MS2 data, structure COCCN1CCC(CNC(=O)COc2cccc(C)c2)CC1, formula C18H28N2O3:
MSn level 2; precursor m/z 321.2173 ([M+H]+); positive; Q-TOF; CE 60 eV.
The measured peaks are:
mz,intensity,formula
77.0389,20,C6H5+
79.0543,19,C6H7+
82.0653,36,C5H8N+
84.0809,23,C5H10N+
88.0762,19,C4H10NO+
91.0545,99,C7H7+
93.0702,18,C7H9+
94.0656,19,C6H8N+
96.0808,30,C6H10N+
98.0968,56,C6H12N+
108.0812,34,C7H10N+
110.0968,100,C7H12N+
121.0654,25,C8H9O+
122.0969,18,C8H12N+
124.1126,40,C8H14N+
156.1388,44,C9H18NO+
CCS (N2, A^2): 179.6
